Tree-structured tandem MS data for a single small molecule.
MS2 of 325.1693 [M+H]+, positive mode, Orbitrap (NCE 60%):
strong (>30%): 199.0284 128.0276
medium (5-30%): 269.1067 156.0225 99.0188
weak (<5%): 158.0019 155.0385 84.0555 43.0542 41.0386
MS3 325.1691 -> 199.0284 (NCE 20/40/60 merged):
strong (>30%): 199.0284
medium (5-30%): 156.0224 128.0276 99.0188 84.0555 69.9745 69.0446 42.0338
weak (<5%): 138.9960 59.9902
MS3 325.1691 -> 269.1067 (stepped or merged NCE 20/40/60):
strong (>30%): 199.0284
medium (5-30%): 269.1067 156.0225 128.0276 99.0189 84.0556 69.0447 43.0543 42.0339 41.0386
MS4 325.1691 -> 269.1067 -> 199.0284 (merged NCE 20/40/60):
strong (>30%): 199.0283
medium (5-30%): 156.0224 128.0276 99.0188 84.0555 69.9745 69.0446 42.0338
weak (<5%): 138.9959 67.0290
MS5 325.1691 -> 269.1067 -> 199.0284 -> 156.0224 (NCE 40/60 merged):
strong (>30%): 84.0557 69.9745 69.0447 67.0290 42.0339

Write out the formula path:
C15H25N4O2S+ -(C9H18)-> C6H7N4O2S+
C15H25N4O2S+ -(C4H8)-> C11H17N4O2S+ -(C5H10)-> C6H7N4O2S+ -(CHNO)-> C5H6N3OS+
FORMULA: C15H24N4O2S
SMILES: CCCCCn1c(SC(C)CC)nc2c1c(=O)[nH]c(=O)n2C
